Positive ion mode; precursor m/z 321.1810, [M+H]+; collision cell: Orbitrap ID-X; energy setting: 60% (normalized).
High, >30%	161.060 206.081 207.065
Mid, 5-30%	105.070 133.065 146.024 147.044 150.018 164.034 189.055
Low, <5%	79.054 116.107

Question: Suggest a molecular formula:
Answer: C17H24N2O4
Question: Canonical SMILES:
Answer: CC1CCOCCN1C(=O)c1coc2c1C(=O)NCC(C)(C)C2
